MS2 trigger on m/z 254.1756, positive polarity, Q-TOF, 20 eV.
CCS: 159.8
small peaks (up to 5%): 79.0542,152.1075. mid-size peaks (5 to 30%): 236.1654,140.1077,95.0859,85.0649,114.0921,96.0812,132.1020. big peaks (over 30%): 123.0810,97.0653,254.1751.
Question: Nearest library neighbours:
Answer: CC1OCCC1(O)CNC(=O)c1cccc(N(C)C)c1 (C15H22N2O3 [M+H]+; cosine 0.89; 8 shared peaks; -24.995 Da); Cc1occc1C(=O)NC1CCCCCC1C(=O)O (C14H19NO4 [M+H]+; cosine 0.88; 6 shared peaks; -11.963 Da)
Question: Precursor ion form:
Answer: [M+H]+
Question: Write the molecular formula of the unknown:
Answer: C14H23NO3
Question: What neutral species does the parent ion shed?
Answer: H2O (water) to 236.1654
Question: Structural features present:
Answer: amide; alcohol
Question: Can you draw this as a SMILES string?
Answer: CC1OCCC1(O)CNC(=O)C1CC12CCCC2
Question: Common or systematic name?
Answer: N-[(3-hydroxy-2-methyloxolan-3-yl)methyl]spiro[2.4]heptane-1-carboxamide
